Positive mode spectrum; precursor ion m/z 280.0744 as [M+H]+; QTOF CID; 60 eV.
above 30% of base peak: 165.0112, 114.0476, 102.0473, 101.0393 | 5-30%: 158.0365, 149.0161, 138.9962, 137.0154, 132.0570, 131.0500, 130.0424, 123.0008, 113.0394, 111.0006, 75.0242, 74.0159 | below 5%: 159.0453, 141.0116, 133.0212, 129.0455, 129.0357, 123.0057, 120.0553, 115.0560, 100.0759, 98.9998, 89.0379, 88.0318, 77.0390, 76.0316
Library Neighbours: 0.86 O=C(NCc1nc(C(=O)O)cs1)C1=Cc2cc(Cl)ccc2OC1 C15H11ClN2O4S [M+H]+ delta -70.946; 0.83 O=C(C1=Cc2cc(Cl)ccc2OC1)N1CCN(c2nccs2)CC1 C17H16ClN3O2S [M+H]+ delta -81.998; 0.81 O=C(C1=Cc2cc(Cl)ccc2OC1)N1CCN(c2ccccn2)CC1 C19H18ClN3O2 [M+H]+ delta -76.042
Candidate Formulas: C10H7F2N7O (-3.2 ppm), C14H14ClNO3 (+3.2 ppm), C12H16ClF2NS (+4.0 ppm), C11H18ClNO3S (-8.8 ppm), C8H12F2N5O2P (-9.1 ppm); 40 CHNOPSFCl formulas within 10 ppm
Formula: C14H14ClNO3
Precursor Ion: C14H15ClNO3+
Fragments: 165.0112 C9H6ClO+; 149.0161 C9H6Cl+; 137.0154 C8H6Cl+; 114.0476 C9H6+; 111.0006 C6H4Cl+; 102.0473 C8H6+; 101.0393 C8H5+; 75.0242 C6H3+
Groups: amide; benzene ring; morpholine; aryl chloride
Name: 4-(6-chloro-2H-chromene-3-carbonyl)morpholine
Smiles: O=C(C1=Cc2cc(Cl)ccc2OC1)N1CCOCC1
